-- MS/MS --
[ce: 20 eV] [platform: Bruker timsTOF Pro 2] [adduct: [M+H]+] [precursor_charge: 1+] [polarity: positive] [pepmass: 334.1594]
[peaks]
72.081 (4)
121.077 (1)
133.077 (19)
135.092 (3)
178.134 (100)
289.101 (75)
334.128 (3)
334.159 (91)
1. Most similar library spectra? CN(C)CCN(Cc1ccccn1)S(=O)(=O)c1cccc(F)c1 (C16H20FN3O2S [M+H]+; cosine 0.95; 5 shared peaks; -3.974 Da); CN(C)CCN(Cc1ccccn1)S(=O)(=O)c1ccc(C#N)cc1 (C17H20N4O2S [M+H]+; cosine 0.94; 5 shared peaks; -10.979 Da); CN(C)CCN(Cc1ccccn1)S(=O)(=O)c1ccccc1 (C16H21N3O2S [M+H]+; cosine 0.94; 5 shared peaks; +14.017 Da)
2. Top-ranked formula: C17H23N3O2S
3. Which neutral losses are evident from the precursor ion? C2H7N (dimethylamine or ethylamine) to 289.101
4. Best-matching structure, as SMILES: Cc1ccc(S(=O)(=O)N(CCN(C)C)Cc2ccccn2)cc1
